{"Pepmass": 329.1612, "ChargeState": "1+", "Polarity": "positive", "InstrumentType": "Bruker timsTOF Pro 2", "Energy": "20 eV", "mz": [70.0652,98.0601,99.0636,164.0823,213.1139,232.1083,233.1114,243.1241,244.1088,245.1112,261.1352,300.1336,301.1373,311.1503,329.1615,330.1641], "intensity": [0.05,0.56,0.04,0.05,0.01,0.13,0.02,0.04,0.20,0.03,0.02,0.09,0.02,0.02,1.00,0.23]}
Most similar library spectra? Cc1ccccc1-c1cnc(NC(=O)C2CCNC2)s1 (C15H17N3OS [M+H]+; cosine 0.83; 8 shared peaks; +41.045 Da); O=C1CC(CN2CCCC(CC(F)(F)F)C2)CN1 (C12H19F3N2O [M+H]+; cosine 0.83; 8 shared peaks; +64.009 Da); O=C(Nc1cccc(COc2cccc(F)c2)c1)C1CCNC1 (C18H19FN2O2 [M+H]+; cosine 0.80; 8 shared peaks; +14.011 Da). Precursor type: [M+H]+. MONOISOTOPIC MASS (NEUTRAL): 328.1535. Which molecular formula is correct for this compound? C17H20N4O3. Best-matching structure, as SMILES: O=C(Nc1ccc(OCc2noc(C3CC3)n2)cc1)C1CCNC1.
